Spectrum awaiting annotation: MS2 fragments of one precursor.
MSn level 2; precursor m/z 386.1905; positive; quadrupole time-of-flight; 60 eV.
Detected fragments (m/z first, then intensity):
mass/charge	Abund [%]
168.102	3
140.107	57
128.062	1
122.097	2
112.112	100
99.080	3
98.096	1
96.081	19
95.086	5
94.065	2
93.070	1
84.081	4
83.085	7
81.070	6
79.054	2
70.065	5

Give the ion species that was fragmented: [M+H]+. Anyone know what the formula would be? C21H27N3O2S. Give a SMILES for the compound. Cc1nc(-c2ccc(CCNC(=O)CN3CCCCCCC3=O)cc2)cs1. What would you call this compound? N-{2-[4-(2-methyl-1,3-thiazol-4-yl)phenyl]ethyl}-2-(2-oxoazocan-1-yl)acetamide.
